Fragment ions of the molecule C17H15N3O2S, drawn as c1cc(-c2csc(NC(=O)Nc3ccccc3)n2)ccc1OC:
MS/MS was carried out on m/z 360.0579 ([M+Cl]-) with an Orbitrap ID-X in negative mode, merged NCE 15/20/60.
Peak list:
205.0431 = 999
324.0802 = 820 <C17H14N3O2S->
190.0197 = 54
67.0295 = 30
71.9909 = 25
